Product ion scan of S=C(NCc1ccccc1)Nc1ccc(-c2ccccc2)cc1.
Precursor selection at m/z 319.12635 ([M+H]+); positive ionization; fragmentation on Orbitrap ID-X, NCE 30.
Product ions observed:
{"peak_mz": [91.05405, 107.07282, 108.08054, 170.09648, 195.09169, 212.05299, 319.12686],
 "y": [1000, 48, 67, 495, 112, 70, 74]}
